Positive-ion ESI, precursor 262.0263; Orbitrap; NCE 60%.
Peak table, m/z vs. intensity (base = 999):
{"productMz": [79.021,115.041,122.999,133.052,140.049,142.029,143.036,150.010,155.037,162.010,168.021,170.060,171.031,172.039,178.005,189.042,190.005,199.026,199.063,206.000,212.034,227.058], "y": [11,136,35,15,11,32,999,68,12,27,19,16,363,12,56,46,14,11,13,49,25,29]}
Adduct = [M+H-H2O]+
Precursor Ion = C13H9ClNO3+
Fragments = 206.000 C10H5ClNO2+, 189.042 C10H7NO3+, 178.005 C9H5ClNO+, 171.031 C10H5NO2+, 122.999 C7H4Cl+
Formula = C13H10ClNO4
Smiles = C(=O)(O)c1c[nH]cc1-c1cc(Cl)c2c(c1)OCCO2
